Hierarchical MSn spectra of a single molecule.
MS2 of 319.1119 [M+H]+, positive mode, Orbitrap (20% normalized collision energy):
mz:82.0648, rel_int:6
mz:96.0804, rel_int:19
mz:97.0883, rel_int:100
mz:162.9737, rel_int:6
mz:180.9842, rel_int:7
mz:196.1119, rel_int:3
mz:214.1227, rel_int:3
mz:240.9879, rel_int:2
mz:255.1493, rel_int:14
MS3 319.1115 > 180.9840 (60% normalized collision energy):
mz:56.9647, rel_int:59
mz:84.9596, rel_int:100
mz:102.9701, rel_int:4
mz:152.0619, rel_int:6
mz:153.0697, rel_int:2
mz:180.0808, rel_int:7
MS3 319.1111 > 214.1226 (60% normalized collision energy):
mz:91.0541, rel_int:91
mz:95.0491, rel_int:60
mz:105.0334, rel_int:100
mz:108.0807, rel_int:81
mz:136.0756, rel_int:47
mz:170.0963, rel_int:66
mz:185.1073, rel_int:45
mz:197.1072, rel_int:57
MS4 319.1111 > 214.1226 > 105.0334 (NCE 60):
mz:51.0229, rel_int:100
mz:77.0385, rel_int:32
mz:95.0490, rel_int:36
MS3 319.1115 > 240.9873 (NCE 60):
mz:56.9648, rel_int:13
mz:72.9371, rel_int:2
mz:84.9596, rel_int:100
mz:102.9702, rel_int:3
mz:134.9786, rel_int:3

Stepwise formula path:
C16H19N2O3S+ -(C9H16N)-> C7H3NO3S+
{"formula": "C16H18N2O3S", "smiles": "c1ccccc1-c1oc(C)nc1S(=O)(=O)N1CCCC2CC21"}
